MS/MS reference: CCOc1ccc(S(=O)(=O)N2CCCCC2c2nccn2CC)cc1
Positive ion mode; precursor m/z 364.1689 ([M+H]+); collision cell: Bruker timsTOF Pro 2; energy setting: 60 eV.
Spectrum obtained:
69.0456: 15 <C3H5N2+> / 77.0393: 61 <C6H5+> / 81.0453: 19 <C4H5N2+>
82.0533: 36 <C4H6N2+> / 91.0549: 39 <C7H7+> / 95.0611: 15 <C5H7N2+>
97.0766: 35 <C5H9N2+> / 109.0290: 59 / 121.0700: 100
123.0924: 41 <C7H11N2+> / 135.0922: 24 <C8H11N2+> / 149.1075: 62 <C9H13N2+>
